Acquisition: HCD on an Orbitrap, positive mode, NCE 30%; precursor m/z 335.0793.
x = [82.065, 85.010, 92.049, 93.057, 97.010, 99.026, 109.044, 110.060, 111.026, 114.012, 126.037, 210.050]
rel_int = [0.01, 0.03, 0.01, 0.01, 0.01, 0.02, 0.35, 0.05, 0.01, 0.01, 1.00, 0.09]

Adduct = [M+H]+
Candidate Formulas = C15H15FN4S2 (-0.6 ppm), C10H16ClN6O3P (+3.1 ppm), C9H12ClFN8O3 (+4.6 ppm); 48 CHNOPSFCl formulas within 5 ppm
Formula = C15H15FN4S2
Precursor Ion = C15H16FN4S2+
Rdbe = 10
Smiles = Cc1ccsc1CNn1cnnc1SCc1ccccc1F
